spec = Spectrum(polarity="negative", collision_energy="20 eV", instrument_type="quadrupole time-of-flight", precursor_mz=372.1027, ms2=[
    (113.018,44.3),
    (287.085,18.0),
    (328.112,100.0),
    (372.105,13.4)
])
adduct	[M-H]-
formula	C18H19N3O4S
fragments	328.112 C17H18N3O2S-, 113.018 C4H5N2S-
groups	carboxylic acid; amide; lactam; benzene ring; thiazole
smiles	Cc1cccc(N2CC(C(=O)NCc3nc(C(=O)O)cs3)CC2=O)c1C
name	2-({[1-(2,3-dimethylphenyl)-5-oxopyrrolidin-3-yl]formamido}methyl)-1,3-thiazole-4-carboxylic acid
